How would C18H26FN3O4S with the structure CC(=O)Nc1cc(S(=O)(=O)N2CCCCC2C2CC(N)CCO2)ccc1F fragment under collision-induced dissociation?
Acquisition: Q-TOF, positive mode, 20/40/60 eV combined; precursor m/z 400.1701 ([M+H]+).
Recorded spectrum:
74.061 5
96.081 10
97.089 11
110.041 22
112.076 13
122.097 7
136.113 16
148.113 5
152.051 18
166.123 18
167.130 10
182.118 4
216.013 7
299.087 14
311.087 6
329.098 6
353.134 5
365.134 5
383.144 19
400.171 100
